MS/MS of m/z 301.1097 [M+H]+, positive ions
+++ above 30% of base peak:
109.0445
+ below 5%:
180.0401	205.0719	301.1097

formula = C15H13FN4O2
diagnostic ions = 109.0445 = fluorobenzyl
smiles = c1cccc(F)c1CN(C)C(=O)c1cccn2c(=O)[nH]nc12
instrument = Orbitrap ID-X
collision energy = NCE 30%
